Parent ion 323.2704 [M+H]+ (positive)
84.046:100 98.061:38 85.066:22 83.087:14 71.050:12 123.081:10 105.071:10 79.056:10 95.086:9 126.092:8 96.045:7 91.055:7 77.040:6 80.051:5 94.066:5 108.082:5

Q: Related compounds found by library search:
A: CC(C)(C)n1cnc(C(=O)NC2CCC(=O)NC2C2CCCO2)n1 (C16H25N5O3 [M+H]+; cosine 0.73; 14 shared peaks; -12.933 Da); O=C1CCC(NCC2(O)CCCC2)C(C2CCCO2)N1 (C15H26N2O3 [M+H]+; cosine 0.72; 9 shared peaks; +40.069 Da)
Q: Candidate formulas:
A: C16H35FN2O3 (-0.1 ppm), C19H34N2O2 (+3.4 ppm), C14H35ClN6 (+6.1 ppm), C14H32F2N6 (-7.8 ppm), C24H34 (-9.1 ppm); 7 CHNOPSFCl formulas within 10 ppm
Q: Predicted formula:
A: C19H34N2O2
Q: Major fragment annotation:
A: 98.061 C5H8NO+; 85.066 C5H9O+; 84.046 C4H6NO+; 83.087 C6H11+; 71.050 C4H7O+
Q: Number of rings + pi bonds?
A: 4
Q: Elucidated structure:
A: CC(CCC1CCCCC1)NC1CCC(=O)NC1C1CCCO1
Q: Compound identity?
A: 5-[(4-cyclohexylbutan-2-yl)amino]-6-(oxolan-2-yl)piperidin-2-one
Q: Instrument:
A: Bruker timsTOF Pro 2
Q: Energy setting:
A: 60 eV
